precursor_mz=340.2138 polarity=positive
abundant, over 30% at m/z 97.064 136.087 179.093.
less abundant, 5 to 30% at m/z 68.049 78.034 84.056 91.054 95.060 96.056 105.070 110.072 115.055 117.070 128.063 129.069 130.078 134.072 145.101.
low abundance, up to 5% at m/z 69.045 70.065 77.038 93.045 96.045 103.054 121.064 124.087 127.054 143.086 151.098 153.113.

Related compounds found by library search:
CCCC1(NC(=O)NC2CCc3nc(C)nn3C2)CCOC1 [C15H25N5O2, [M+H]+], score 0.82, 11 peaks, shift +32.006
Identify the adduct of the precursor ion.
[M+H]+
Which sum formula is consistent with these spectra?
C19H25N5O
Annotate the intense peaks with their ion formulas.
179.093 C8H11N4O+; 136.087 C7H10N3+; 117.070 C9H9+; 110.072 C5H8N3+; 97.064 C6H9O+
What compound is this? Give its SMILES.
Cc1nc2n(n1)CC(NC(=O)NCC1(C)Cc3ccccc3C1)CC2
Instrument:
Bruker timsTOF Pro 2
CE:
60 eV
CCS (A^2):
182.0
